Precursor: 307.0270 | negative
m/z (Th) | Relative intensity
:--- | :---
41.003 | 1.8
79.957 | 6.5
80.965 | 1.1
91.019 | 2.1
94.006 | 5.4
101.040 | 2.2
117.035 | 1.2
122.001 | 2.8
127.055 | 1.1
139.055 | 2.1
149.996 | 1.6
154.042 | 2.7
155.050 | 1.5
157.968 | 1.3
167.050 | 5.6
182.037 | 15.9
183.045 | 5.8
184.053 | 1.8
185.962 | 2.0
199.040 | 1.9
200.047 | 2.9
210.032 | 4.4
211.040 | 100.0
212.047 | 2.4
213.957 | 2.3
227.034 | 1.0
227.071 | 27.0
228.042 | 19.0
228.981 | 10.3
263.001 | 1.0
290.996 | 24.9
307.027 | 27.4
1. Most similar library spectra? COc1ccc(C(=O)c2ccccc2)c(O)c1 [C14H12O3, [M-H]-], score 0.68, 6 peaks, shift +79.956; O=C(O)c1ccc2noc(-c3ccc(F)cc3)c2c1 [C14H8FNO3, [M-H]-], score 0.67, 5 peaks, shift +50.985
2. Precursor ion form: [M-H]-
3. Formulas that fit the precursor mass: C8H13N4O5PS (-0.5 ppm), C7H15ClFN2O6P (+0.8 ppm), C17H9ClN2O2 (-3.2 ppm), C14H9FO7 (+3.4 ppm), C14H12O6S (-3.8 ppm); 46 CHNOPSFCl formulas within 5 ppm
4. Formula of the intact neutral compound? C14H12O6S
5. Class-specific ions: 79.957 = SO3 radical anion
6. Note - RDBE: 9
7. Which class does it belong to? Benzenoids > Benzene and substituted derivatives > Benzophenones
8. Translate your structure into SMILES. COc1cc(O)c(C(=O)c2ccccc2)cc1S(=O)(=O)O
9. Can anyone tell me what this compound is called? Sulisobenzone
10. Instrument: Orbitrap ID-X, MSn scans merged into one pseudo-MS2
11. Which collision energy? NCE 20/40/45/60 merged
